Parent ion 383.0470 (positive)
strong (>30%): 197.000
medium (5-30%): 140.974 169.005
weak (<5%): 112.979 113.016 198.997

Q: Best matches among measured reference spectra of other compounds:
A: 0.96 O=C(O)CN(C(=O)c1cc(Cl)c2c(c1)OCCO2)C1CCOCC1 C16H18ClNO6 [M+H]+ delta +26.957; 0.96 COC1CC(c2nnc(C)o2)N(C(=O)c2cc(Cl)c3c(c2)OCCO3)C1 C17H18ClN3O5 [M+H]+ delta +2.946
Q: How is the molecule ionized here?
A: [M+H]+
Q: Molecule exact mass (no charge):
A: 382.0390
Q: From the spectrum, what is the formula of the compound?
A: C16H15ClN2O5S
Q: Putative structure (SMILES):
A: N(C(=O)c1cc(Cl)c2c(c1)OCCO2)c1nc(CC(=O)OCC)cs1
Q: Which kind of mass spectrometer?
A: Bruker timsTOF Pro 2
Q: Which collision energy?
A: 40 eV
Q: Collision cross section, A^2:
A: 267.6
